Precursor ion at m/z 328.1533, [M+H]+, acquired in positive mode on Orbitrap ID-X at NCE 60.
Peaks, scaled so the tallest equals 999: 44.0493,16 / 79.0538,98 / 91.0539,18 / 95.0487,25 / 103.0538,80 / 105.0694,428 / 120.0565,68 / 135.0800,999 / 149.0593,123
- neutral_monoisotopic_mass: 327.1471
- Parent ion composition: C19H22NO4+
- What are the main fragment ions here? 149.0593 C9H9O2+; 135.0800 C9H11O+; 120.0565 C8H8O+; 105.0694 C8H9+; 103.0538 C8H7+; 79.0538 C6H7+
- What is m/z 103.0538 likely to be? C8H7+
- Single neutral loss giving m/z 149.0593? C10H13NO2
- Molecular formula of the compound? C19H21NO4
- How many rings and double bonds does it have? 10
- Annotated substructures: amide, methoxy, benzene ring
- Predicted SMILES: COc1ccc(C(C)NC(=O)Cc2ccc3c(c2)OCCO3)cc1
